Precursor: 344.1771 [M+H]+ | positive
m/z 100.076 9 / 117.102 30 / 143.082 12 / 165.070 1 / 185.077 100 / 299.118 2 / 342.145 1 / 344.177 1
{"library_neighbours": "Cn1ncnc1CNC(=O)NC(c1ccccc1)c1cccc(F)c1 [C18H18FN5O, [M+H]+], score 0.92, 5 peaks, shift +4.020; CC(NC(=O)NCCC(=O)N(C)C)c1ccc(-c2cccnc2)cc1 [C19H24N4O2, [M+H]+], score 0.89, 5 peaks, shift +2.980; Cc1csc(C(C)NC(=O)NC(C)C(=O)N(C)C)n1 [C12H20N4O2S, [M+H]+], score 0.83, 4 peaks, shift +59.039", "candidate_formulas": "C19H22FN3O2 (+0.6 ppm), C14H23ClFN7 (+3.1 ppm), C17H21F4N3 (+7.8 ppm); 42 CHNOPSFCl formulas within 10 ppm", "formula": "C19H22FN3O2", "fragments": "185.077 C13H10F+; 143.082 C6H11N2O2+; 117.102 C5H13N2O+; 100.076 C5H10NO+", "rdbe": "10", "smiles": "CN(C)C(=O)CCNC(=O)NC(c1ccccc1)c1cccc(F)c1", "name": "3-({[(3-fluorophenyl)(phenyl)methyl]carbamoyl}amino)-N,N-dimethylpropanamide", "instrument": "Bruker timsTOF Pro 2", "collision_energy": "20 eV", "ccs": "185.3"}
